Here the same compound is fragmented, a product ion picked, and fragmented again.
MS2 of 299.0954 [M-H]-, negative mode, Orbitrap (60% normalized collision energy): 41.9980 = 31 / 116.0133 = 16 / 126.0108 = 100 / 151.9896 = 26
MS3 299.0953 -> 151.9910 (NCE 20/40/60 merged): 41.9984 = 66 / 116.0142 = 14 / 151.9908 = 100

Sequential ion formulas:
C17H16ClN2O- -(C10H13N)-> C7H3ClNO-
Assigned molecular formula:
C17H17ClN2O
Connectivity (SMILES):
O=C(Nc1ccc(Cl)cc1)N1CCC(c2ccccc2)C1
Annotated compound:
N-(4-chlorophenyl)-3-phenylpyrrolidine-1-carboxamide
